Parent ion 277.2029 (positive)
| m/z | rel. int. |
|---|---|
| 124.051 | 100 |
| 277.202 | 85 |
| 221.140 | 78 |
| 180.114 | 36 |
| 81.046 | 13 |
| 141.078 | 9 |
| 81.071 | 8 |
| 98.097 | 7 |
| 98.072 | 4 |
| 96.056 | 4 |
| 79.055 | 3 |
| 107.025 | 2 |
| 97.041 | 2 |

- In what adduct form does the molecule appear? [M+H]+
- Formula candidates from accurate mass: C12H25FN4O2 (-1.9 ppm), C15H24N4O (+2.2 ppm), C8H21FN10 (+7.8 ppm); 8 CHNOPSFCl formulas within 10 ppm
- Provide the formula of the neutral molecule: C15H24N4O
- Assign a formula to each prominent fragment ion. 221.140 C11H17N4O+, 180.114 C9H14N3O+, 124.051 C5H6N3O+
- Predicted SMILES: CCC(C)n1ncc(NC(=O)NC2CC=CCC2)c1C
- MS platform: Bruker timsTOF Pro 2
- Which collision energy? stepped 20/40/60 eV
- CCS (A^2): 175.9
